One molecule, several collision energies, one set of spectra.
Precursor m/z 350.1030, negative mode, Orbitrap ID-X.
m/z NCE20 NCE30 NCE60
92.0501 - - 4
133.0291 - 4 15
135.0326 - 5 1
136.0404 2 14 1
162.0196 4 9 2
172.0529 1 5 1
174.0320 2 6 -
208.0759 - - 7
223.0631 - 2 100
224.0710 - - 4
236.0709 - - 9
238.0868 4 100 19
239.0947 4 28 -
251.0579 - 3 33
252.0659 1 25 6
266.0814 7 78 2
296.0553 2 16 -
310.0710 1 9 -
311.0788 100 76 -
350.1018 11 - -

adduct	[M-H]-
fragments	311.0788 C17H13NO5-, 296.0553 C16H10NO5-, 266.0814 C16H12NO3-, 252.0659 C15H10NO3-, 251.0579 C15H9NO3-, 239.0947 C15H13NO2-, 238.0868 C15H12NO2-, 136.0404 C7H6NO2-
formula	C20H17NO5
smiles	C#CCOc1ccc(C=CC(=O)Nc2ccccc2C(=O)O)cc1OC
